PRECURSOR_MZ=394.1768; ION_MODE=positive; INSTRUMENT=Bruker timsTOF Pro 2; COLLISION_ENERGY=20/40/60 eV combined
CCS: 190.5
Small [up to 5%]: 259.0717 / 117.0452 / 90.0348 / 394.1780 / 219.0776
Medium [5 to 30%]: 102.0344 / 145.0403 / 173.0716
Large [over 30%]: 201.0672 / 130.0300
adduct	[M+H]+
neutral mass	393.1689
precursor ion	C22H24N3O4+
fragments	259.0717 C13H11N2O4+; 201.0672 C11H9N2O2+; 173.0716 C10H9N2O+; 145.0403 C8H5N2O+; 130.0300 C8H4NO+; 102.0344 C7H4N+
formula	C22H23N3O4
rdbe	13
groups	ester; amide; benzene ring
smiles	CCc1cccc(C)c1NC(=O)COC(=O)c1nn(CC)c(=O)c2ccccc12
